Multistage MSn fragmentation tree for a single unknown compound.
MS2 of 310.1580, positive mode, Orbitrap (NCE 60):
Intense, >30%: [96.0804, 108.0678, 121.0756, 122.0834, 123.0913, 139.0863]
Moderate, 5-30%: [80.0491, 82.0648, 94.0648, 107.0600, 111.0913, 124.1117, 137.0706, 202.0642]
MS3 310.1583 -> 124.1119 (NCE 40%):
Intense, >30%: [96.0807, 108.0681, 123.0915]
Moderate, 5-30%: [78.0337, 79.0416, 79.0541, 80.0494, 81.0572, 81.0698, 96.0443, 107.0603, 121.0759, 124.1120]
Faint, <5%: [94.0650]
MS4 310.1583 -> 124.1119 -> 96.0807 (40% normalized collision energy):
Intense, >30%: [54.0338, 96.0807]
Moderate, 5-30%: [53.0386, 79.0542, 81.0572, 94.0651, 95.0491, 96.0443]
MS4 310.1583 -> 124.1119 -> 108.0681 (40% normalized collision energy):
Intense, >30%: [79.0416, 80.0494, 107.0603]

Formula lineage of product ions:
C15H24N3O2S+ -(C7H10N2O2S)-> C8H14N+ -(C2H4)-> C6H10N+
Adduct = [M+H]+
Formula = C15H23N3O2S
Smiles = CN(C)c1ccc(S(=O)(=O)N2CCCC2C2CCC2)cn1
